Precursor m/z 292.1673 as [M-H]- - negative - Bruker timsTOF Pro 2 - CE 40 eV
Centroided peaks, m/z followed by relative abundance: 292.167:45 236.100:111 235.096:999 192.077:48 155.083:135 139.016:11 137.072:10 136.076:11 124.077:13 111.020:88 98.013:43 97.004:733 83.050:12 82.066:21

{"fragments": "235.096 C11H13N3O3-; 192.077 C9H10N3O2-; 155.083 C7H11N2O2-; 111.020 C4H3N2O2-; 97.004 C3HN2O2-", "formula": "C15H23N3O3", "rdbe": "6", "smiles": "CCC(C)C1NC(=O)N(CC(C)c2c(C)noc2C)C1=O"}
